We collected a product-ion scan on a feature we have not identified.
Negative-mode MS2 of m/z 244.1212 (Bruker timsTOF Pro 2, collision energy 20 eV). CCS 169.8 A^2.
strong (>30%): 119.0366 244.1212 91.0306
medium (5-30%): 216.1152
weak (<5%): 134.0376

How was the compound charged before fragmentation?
[M-H]-
Elemental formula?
C12H15N5O
Substructure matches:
amide; pyridine
Molecular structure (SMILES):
O=C(NC1CCCCC1)c1ccc2nnnn2c1
